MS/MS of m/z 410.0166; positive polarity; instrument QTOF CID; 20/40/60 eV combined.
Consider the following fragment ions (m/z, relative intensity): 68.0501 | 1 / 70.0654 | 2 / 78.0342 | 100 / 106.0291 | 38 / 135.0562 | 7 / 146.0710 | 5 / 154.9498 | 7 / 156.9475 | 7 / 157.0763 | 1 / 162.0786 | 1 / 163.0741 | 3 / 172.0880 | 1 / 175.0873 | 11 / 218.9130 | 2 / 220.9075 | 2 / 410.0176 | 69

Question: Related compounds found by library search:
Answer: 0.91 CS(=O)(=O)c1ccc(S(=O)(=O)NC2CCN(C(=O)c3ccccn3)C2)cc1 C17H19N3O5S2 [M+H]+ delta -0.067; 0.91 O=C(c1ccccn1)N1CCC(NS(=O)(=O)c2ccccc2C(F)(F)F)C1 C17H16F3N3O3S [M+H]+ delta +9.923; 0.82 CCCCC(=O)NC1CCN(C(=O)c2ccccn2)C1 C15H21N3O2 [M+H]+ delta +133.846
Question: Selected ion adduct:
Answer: [M+H]+
Question: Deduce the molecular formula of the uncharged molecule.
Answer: C16H16BrN3O3S
Question: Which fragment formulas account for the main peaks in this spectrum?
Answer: 175.0873 C10H11N2O+; 154.9498 C6H4Br+; 135.0562 C7H7N2O+; 106.0291 C6H4NO+; 78.0342 C5H4N+
Question: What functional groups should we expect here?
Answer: amide, sulfonamide, benzene ring, pyridine, pyrrolidine, aryl bromide
Question: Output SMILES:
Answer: c1cc(S(=O)(=O)NC2CCN(C(=O)c3ccccn3)C2)ccc1Br
